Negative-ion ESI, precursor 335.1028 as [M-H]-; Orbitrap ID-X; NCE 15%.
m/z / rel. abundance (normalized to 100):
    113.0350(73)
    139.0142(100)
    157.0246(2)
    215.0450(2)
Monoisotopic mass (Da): 336.1110. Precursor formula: C19H15N2O4-. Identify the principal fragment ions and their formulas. 139.0142 C5H3N2O3-, 113.0350 C4H5N2O2-. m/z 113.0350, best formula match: C4H5N2O2-. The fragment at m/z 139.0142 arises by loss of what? C14H12O. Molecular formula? C19H16N2O4. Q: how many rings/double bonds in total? 13. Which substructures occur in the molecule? carboxylic acid; nitrile; carbamate; benzene ring. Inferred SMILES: c1ccc2c(c1)C(COC(=O)NC(CC#N)C(=O)O)c1ccccc1-2.
